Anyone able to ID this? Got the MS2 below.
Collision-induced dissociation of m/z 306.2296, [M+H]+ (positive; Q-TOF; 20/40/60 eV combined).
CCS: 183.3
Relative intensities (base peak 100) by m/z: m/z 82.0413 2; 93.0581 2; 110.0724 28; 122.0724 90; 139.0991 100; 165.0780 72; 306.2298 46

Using [M+H]+, the arithmetic 306.2296 - 1.0073 gives 305.2223 Da for M.
7 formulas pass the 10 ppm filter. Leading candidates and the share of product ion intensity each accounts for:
C13H28FN5O2 -1.2 ppm, 100%
C16H27N5O +2.5 ppm, 100%
C14H32N3O2P -2.9 ppm, 100%
C15H32ClN3O -3.5 ppm, 55%
Tied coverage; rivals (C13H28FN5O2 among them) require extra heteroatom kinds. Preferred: C16H27N5O, +2.5 ppm, RDBE 6.
Top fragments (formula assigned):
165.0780 C7H9N4O+, loss of C9H19N
139.0991 C6H11N4+, loss of C10H17NO
122.0724 C6H8N3+, loss of C10H20N2O
110.0724 C5H8N3+, loss of C11H20N2O
The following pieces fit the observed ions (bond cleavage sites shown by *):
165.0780 *C(=O)NCc1nnc2n1CCC2
139.0991 *NCc1nnc2n1CCC2
122.0724 *Cc1nnc2n1CCC2
110.0724 *c1nnc2n1CCC2
Assigned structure CC(C)CC1(CNC(=O)NCc2nnc3n2CCC3)CCC1; molecular formula C16H27N5O.
